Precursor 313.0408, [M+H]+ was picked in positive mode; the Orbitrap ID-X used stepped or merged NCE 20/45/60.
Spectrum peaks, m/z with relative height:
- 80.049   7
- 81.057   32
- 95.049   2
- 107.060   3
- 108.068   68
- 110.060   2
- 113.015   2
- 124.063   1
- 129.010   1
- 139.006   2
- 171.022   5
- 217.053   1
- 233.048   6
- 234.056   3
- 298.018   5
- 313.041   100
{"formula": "C13H13ClN2O3S", "groups": "methoxy, aniline nitrogen, sulfonamide, benzene ring, pyridine, aryl chloride", "smiles": "COc1ccc(Cl)cc1S(=O)(=O)Nc1ccnc(C)c1"}
